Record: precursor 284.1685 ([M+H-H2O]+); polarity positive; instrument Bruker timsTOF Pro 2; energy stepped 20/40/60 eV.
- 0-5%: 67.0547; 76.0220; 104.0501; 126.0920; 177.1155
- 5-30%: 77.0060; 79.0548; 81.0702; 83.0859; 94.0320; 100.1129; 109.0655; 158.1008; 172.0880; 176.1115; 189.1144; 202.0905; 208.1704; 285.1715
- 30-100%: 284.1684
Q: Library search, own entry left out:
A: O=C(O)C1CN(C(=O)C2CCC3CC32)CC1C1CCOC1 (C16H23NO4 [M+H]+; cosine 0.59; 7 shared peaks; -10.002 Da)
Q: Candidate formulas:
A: C15H25ClFN3 (-1.0 ppm), C15H27NO3S (+2.1 ppm), C10H22F3N5O2 (-2.6 ppm), C8H24FN7O2S (+7.2 ppm); 12 CHNOPSFCl formulas within 10 ppm
Q: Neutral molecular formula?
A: C15H27NO3S
Q: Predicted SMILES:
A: CCC1(CC)CN(C(=O)CC2(O)CCCC2)CCS1=O
